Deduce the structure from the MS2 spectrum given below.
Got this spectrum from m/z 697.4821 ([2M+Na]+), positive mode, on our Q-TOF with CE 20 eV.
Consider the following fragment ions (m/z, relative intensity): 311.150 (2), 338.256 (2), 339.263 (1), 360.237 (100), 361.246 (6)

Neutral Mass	337.2478
Precursor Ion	C34H62N10NaO4+
Formula	C17H31N5O2
Groups	methoxy, tertiary amine, urea, piperazine, pyrazole
Smiles	COCCn1nc(C)c(NC(=O)N2CCN(C)CC2C(C)C)c1C
Name	N-[1-(2-methoxyethyl)-3,5-dimethyl-1H-pyrazol-4-yl]-4-methyl-2-(propan-2-yl)piperazine-1-carboxamide
